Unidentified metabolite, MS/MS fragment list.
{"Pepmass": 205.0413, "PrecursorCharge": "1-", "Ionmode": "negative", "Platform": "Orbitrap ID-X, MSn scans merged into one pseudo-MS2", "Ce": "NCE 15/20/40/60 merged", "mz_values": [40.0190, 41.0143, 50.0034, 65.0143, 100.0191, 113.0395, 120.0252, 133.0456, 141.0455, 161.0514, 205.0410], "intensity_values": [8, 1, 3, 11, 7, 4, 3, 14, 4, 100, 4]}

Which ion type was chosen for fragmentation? [M-H]-
Neutral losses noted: CO2 (carbon dioxide) to 161.0514
Which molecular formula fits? C10H7FN2O2
Common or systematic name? 5-(4-fluorophenyl)-1H-pyrazole-3-carboxylic acid
Structure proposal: O=C(O)c1cc(-c2ccc(F)cc2)n[nH]1
